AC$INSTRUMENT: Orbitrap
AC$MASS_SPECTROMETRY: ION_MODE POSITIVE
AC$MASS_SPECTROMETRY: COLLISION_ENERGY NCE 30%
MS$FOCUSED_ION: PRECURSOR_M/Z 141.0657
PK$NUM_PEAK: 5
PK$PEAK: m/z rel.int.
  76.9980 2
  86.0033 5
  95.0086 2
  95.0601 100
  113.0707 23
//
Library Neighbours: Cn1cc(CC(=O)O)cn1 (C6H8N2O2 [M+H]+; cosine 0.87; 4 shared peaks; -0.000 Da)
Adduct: [M+H]+
Formula: C6H8N2O2
Fragments: 113.0707 C5H9N2O+, 95.0601 C5H7N2+
Smiles: Cc1cc(CC(=O)O)n[nH]1
Name: 2-(5-methyl-1H-pyrazol-3-yl)acetic acid
